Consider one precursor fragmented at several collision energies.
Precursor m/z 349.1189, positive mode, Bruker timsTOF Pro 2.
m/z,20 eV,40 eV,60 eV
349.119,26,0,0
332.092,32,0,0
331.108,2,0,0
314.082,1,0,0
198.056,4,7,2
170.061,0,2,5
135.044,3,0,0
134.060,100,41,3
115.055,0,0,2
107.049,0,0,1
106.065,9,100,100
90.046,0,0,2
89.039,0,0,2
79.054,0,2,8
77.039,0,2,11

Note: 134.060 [C8H8NO+] is the top peak at low CE, replaced by 106.065 [C7H8N+] once the energy is high.
Selected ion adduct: [M+H]+. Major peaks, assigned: 332.092 C20H14NO4+, 134.060 C8H8NO+, 106.065 C7H8N+, 77.039 C6H5+. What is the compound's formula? C20H16N2O4. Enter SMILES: NC(=O)c1ccc(COC(=O)c2cccnc2Oc2ccccc2)cc1.
